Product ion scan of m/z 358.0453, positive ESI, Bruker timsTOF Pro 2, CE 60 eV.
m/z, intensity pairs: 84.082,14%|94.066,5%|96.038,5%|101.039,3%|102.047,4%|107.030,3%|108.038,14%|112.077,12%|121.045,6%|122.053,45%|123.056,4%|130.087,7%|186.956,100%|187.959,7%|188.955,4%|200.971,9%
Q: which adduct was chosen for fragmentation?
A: [M+H]+
Q: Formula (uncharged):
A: C15H17BrFNO3
Q: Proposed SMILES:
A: O=C(O)C1CCN(C(=O)CCc2ccc(Br)cc2F)CC1
